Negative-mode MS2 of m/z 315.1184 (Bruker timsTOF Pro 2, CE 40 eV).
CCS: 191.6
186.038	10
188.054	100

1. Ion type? [M-H]-
2. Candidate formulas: C17H20N2O2S (+3.6 ppm), C13H20N2O7 (-4.3 ppm), C14H21F5S (-8.7 ppm), C22H20S (-9.2 ppm); 52 CHNOPSFCl formulas within 10 ppm
3. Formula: C17H20N2O2S
4. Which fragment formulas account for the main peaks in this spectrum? 188.054 C11H10NS-, 186.038 C11H8NS-
5. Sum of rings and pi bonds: 9
6. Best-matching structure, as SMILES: CNC(=O)CCCC(=O)Nc1cccc(-c2sccc2C)c1
7. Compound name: N-methyl-N'-[3-(3-methylthiophen-2-yl)phenyl]pentanediamide
